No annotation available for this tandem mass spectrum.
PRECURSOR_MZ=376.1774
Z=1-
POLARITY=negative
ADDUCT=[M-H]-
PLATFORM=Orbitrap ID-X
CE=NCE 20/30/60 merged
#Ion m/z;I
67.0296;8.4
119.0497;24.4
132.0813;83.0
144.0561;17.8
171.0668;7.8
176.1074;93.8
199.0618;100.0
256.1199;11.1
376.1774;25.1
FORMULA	C21H23N5O2
GROUPS	urea, benzene ring, pyridine, morpholine, imidazole
SMILES	CC1CN(C(=O)NCc2ccc(-n3ccnc3)nc2)CC(c2ccccc2)O1
